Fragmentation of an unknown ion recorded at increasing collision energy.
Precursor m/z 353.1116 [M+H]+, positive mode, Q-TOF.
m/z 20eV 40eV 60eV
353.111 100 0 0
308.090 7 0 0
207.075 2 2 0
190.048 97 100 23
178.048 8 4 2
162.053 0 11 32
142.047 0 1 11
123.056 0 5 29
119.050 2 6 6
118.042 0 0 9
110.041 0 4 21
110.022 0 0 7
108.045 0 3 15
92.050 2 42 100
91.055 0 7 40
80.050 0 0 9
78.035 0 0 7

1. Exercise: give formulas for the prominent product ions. 190.048 C8H7F3NO+; 162.053 C7H7F3N+; 142.047 C7H6F2N+; 108.045 C6H6NO+
2. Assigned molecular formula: C17H15F3N2O3
3. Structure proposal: O(CC(F)(F)F)c1ncccc1CNC(=O)C1Cc2ccccc2O1
